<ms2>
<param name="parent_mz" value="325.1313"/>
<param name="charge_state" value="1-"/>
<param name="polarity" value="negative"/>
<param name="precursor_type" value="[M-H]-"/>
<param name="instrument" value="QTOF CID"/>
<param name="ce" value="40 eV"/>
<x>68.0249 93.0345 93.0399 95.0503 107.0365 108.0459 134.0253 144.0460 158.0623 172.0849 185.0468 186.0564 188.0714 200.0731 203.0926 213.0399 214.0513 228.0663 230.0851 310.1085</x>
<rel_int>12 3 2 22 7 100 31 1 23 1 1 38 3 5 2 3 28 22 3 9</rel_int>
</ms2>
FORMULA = C17H18N4O3
SMILES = Cc1cc(C(=O)Nc2cccc(OCCn3cncn3)c2)c(C)o1
NAME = 2,5-dimethyl-N-{3-[2-(1H-1,2,4-triazol-1-yl)ethoxy]phenyl}furan-3-carboxamide
